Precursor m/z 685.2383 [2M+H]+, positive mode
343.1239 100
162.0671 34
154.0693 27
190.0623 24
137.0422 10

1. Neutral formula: C17H18N4O2S
2. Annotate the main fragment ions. 190.0623 C9H8N3O2+; 162.0671 C8H8N3O+; 154.0693 C8H12NS+; 137.0422 C8H9S+
3. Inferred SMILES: Cc1[nH]c2ccnn2c(=O)c1CC(=O)N1CCCC1c1ccsc1
4. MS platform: Bruker timsTOF Pro 2
5. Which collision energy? stepped 20/40/60 eV
6. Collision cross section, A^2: 250.0
